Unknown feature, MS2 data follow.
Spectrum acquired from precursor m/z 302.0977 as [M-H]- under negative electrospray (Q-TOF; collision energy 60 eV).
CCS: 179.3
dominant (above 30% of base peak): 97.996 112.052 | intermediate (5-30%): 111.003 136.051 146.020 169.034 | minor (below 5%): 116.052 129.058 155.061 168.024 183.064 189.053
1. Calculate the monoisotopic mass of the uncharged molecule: 303.1041
2. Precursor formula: C15H16N3O2S-
3. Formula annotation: C15H17N3O2S
4. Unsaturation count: 9
5. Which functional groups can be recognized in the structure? amide, benzene ring, thiazole
6. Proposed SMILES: CC(=O)N(C)CC(=O)Nc1nc(Cc2ccccc2)cs1
